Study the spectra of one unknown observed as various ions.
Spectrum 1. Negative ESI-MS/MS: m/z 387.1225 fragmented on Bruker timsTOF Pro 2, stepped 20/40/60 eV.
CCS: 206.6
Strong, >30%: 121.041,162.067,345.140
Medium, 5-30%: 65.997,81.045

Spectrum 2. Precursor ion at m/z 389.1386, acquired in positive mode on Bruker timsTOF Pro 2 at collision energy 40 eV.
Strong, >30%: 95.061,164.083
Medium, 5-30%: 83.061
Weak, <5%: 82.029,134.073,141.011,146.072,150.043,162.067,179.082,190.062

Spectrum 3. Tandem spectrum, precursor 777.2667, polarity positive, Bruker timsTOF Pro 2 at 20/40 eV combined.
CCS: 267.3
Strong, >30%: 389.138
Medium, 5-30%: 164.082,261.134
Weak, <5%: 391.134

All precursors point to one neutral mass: 388.1298 from 387.1225 as [M-H]-, 388.1313 from 389.1386 as [M+H]+, 388.1297 from 777.2667 as [2M+H]+.
- Based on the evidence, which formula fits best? C19H21ClN4O3
- Which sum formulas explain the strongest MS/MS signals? from the [M+H]+ precursor, 190.062 C9H8N3O2+; 164.083 C8H10N3O+; 162.067 C8H8N3O+; 95.061 C5H7N2+; 83.061 C4H7N2+
- Give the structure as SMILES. CCC(CNC(=O)c1cc(Cn2cc(C)cn2)on1)Oc1ccccc1Cl
